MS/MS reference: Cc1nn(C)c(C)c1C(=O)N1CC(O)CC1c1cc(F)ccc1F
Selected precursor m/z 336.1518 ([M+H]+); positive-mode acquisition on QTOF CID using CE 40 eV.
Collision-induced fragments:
# small (0-5%)
86.0243 [C3H4NO2+] / 109.0761 [C6H9N2+] / 121.0468 / 127.0377 / 145.0455 / 150.1030 [C8H12N3+] / 182.0801 [C10H10F2N+] / 196.1085 [C9H14N3O2+]
# medium (5-30%)
111.0927 [C6H11N2+] / 141.0520 [C8H7F2+] / 165.0515 [C10H7F2+] / 336.1531 [C17H20F2N3O2+]
# large (30-100%)
137.0720
Ion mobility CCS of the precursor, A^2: 172.4
